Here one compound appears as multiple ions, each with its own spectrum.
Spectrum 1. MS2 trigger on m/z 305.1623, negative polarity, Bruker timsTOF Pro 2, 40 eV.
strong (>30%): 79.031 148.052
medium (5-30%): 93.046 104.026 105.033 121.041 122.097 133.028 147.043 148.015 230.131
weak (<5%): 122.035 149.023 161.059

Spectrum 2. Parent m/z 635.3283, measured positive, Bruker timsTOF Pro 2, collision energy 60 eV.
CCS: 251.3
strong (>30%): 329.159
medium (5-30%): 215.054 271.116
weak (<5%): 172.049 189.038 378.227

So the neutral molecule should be 306.1696 from 305.1623 as [M-H]-, 306.1695 from 635.3283 as [2M+Na]+.
FORMULA	C15H22N4O3
FRAGMENTS	from the [2M+Na]+ precursor, 329.159 C15H22N4NaO3+, 271.116 C12H16N4NaO2+, 215.054 C8H8N4NaO2+, 189.038 C6H6N4NaO2+
SMILES	C1(OC)CC(NC(=O)c2nccnc2C(N)=O)C1(CC)CC
NAME	N2-(2,2-diethyl-3-methoxycyclobutyl)pyrazine-2,3-dicarboxamide
